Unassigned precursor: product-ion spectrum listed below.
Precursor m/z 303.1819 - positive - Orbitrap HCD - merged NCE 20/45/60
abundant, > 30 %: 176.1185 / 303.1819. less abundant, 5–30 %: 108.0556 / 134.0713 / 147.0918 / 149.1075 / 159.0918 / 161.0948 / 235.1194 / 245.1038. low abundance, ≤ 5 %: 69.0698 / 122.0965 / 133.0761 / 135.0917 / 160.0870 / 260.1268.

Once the [M+H]+ adduct is accounted for, M = 303.1819 - 1.0073 = 302.1746 Da.
Entry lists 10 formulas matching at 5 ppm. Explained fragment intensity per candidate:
C9H22N10S -1.1 ppm, 57%
C16H22N4O2 +1.2 ppm, 100%
C11H23ClN8 +4.0 ppm, 21%
Result: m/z 176.1185 explained (C10H14N3+, C16H22N4O2); not explained (C9H22N10S).
With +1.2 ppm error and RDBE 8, C16H22N4O2 fits the fragments better than the alternatives.
The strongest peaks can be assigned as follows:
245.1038 C12H13N4O2+, loss of C4H10
235.1194 C11H15N4O2+, loss of C5H8
176.1185 C10H14N3+, loss of C6H9NO2
161.0948 C9H11N3+, loss of C7H12NO2
159.0918 C10H11N2+, loss of C6H12N2O2
147.0918 C9H11N2+, loss of C7H12N2O2
108.0556 C5H6N3+, loss of C11H17NO2
Matched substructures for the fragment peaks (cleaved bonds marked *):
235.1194 *c1[nH]cnc1C=C1NC(=O)C(C(C)C)NC1=O
176.1185 *NC(*)=Cc1nc[nH]c1C(C)(C)C=C
159.0918 *C(*)=Cc1nc[nH]c1C(C)(C)C=C
Confirmed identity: Aurantiamine, C16H22N4O2, C=CC(C)(C)c1[nH]cnc1C=C1NC(=O)C(C(C)C)NC1=O
Stereo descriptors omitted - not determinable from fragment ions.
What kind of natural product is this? Alkaloids / Histidine alkaloids
Best-known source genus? Penicillium
